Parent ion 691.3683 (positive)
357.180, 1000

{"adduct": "[2M+Na]+", "formula": "C18H26N2O4", "instrument": "Bruker timsTOF Pro 2", "collision_energy": "40 eV", "ccs": "259.8"}
